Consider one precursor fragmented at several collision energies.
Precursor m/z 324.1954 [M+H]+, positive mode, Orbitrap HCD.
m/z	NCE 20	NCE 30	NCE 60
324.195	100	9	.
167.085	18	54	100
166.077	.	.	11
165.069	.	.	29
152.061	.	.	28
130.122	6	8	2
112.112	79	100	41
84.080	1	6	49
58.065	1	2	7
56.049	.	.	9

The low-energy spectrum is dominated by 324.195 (C21H26NO2+), the high-energy spectrum by 167.085 (C13H11+).
FORMULA	C21H25NO2
CLASS	Benzene and substituted derivatives / Diphenylmethanes
NAME	piperidolate
SMILES	CCN1CCCC(OC(=O)C(c2ccccc2)c2ccccc2)C1
